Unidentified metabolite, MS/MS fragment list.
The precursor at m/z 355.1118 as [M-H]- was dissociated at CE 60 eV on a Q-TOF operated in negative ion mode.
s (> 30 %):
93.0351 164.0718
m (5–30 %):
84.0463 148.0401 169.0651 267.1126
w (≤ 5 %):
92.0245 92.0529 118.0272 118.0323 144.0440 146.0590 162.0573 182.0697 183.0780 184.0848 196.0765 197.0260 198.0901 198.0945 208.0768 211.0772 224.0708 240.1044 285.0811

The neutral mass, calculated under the [M-H]- assumption, is 355.1118 + 1.0073 = 356.1191 Da.
Of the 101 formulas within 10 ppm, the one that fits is C19H20N2O3S (-1.1 ppm, RDBE 11).
Major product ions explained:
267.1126 C16H15N2O2-, loss of C3H4OS
164.0718 C9H10NO2-, loss of C10H9NOS
148.0401 C8H6NO2-, loss of C11H13NOS
93.0351 C6H5O-, loss of C13H14N2O2S
84.0463 C4H6NO-, loss of C15H13NO2S
Candidate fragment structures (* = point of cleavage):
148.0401 *Oc1cccc(CNC(*)=O)c1
93.0351 *Oc1ccccc1
The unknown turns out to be (4R)-3-acetyl-N-[(3-phenoxyphenyl)methyl]-1,3-thiazolidine-4-carboxamide; its formula is C19H20N2O3S and its SMILES is CC(=O)N1CSCC1C(=O)NCc1cccc(Oc2ccccc2)c1.
